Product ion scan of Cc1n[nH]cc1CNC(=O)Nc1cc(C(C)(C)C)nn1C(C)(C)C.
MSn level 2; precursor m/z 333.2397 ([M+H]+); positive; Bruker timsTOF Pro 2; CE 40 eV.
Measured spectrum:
MAJOR (30-100%): 183.1246 [C8H15N4O+], 166.0982 [C8H12N3O+], 95.0612 [C5H7N2+]. MINOR (0-5%): 140.1191 [C7H14N3+].
Ion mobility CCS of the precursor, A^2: 187.7
